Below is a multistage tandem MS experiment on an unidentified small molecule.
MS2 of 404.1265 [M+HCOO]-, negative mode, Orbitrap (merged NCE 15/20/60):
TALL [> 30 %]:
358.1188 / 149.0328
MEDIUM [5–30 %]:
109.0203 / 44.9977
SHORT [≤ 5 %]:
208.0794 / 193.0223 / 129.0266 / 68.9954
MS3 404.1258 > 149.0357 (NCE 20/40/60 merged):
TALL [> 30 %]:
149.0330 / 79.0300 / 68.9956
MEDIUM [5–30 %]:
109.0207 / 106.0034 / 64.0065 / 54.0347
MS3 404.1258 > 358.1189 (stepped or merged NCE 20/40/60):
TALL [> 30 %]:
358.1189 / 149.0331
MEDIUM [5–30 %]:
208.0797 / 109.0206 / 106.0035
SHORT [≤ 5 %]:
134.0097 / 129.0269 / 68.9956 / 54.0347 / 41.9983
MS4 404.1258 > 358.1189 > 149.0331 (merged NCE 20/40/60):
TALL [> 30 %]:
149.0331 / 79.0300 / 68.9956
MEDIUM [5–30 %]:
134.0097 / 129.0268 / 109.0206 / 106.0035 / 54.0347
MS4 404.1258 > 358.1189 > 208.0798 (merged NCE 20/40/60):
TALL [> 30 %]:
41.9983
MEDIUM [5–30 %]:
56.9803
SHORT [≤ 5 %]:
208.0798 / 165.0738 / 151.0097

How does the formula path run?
C17H21F3N3O3S- -(CH2O2)-> C16H19F3N3OS- -(C11H15NOS)-> C5H4F3N2-
C17H21F3N3O3S- -(CH2O2)-> C16H19F3N3OS- -(C5H5F3N2)-> C11H14NOS-
Formula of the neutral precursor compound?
C16H20F3N3OS
Proper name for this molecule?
Penthiopyrad
Connectivity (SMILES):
CC(C)CC(C)c1sccc1NC(=O)c1cn(C)nc1C(F)(F)F
